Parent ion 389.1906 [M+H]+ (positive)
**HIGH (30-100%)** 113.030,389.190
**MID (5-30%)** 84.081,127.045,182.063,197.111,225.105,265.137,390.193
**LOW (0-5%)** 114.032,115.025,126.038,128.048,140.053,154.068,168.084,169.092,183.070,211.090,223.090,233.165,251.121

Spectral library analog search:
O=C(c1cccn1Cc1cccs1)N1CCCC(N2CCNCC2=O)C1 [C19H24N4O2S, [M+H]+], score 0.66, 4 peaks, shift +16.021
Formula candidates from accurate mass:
C14H28N8OS2 (+1.5 ppm), C21H28N2O3S (+3.2 ppm), C18H30ClFN4S (-7.9 ppm); 92 CHNOPSFCl formulas within 10 ppm
Which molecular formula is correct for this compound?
C21H28N2O3S
Can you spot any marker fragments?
84.081 = tetrahydropyridinium (piperidine type)
Determine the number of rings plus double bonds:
9
Give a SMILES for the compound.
COc1ccc(OC2CCN(C(=O)c3sc(C)nc3CC(C)C)CC2)cc1
What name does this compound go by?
4-(4-methoxyphenoxy)-1-[2-methyl-4-(2-methylpropyl)-1,3-thiazole-5-carbonyl]piperidine
Instrument:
Bruker timsTOF Pro 2
Collision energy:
stepped 20/40/60 eV
CCS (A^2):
204.0
